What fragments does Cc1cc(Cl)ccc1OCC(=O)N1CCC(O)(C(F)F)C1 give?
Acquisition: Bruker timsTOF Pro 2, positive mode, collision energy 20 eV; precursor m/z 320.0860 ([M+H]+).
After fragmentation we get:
[
120.0625|2 "C5H8F2N+"
128.0714|7 "C6H10NO2+"
138.0732|20 "C5H10F2NO+"
150.0731|9 "C6H10F2NO+"
155.0265|15
178.0683|3 "C7H10F2NO2+"
179.0760|40 "C7H11F2NO2+"
183.0213|6 "C9H8ClO2+"
320.0868|100 "C14H17ClF2NO3+"
]
CCS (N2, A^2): 174.1
